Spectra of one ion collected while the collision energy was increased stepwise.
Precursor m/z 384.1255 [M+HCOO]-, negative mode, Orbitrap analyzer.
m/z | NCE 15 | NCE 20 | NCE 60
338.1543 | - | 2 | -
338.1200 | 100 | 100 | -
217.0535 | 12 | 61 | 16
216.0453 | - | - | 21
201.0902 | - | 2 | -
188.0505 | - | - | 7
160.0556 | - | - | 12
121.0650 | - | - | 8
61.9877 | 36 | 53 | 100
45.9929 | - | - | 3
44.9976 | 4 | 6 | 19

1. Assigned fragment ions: 338.1200 C20H17FNO3-
2. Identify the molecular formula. C20H18FNO3
3. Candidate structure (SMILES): Cc1ccc(OCc2ccc(C(=O)Nc3ccc(F)cc3)o2)cc1C
